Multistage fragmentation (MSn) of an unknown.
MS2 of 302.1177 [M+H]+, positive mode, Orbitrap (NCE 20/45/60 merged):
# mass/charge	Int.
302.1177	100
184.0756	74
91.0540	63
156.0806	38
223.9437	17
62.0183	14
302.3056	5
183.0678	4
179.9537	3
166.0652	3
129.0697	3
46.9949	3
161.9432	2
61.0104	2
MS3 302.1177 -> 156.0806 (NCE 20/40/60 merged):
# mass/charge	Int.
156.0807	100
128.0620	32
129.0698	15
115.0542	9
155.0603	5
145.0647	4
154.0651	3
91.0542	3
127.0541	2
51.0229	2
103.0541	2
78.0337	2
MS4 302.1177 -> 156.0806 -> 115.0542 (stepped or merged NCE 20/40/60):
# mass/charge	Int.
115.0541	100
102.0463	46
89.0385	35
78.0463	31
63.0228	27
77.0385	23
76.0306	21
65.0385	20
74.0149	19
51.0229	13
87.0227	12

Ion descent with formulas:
C20H16NO2+ -(C9H6O2)-> C11H10N+ -(C2H3N)-> C9H7+
{"formula": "C20H15NO2", "name": "N-Dibenzo[b,d]furan-3-yl-2-phenylacetamide", "smiles": "O=C(Cc1ccccc1)Nc1ccc2c(c1)oc1ccccc12"}
